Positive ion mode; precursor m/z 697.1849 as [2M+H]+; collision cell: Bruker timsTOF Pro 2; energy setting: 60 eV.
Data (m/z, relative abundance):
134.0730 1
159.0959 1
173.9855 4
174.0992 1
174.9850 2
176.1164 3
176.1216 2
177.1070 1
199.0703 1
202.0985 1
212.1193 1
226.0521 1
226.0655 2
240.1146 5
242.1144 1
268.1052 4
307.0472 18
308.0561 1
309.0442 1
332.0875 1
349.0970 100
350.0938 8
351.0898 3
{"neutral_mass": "348.0892", "fragments": "240.1146 C14H14N3O+, 173.9855 C5H4NO4S+", "formula": "C15H16N4O4S", "rdbe": "10", "smiles": "c1cccc2c1nc(NC(=O)c1ccc(S(N)(=O)=O)o1)n2CCC"}
